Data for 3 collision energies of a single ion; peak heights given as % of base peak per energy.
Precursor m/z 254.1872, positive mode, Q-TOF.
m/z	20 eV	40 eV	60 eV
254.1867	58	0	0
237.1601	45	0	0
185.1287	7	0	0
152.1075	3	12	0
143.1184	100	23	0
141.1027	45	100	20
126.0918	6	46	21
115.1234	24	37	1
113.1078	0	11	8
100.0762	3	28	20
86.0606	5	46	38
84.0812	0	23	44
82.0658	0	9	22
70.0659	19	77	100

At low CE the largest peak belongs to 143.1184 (C7H15N2O+); by high CE, 70.0659 (C4H8N+) is largest.
Q: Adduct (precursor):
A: [M+H]+
Q: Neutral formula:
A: C13H23N3O2
Q: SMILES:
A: CN1CCN(C(=O)CC2(N)CCC2)C(C)(C)C1=O
